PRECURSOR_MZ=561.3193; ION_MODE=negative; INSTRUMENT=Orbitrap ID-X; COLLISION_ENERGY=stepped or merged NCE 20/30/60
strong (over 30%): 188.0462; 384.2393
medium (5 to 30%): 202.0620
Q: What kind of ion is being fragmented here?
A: [M-H]-
Q: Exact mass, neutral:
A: 562.3268
Q: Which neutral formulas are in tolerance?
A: C27H47FN2O9 (0.0 ppm), C31H42N6O4 (-0.3 ppm), C30H52ClFO4S (+1.2 ppm), C29H52FO5PS (+1.5 ppm), C22H47N10O3PS (-4.5 ppm); 122 CHNOPSFCl formulas within 5 ppm
Q: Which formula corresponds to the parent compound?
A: C31H42N6O4
Q: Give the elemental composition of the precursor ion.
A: C31H41N6O4-
Q: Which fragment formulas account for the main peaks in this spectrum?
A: 384.2393 C21H30N5O2-; 202.0620 C10H8N3O2-; 188.0462 C9H6N3O2-
Q: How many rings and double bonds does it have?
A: 14
Q: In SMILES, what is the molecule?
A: O(C)c1cc2c(N3CCN(C(=O)Nc4ccc(OC(C)C)cc4)CC3)ncnc2cc1OCCCN1CCCCC1
Q: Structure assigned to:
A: Tandutinib
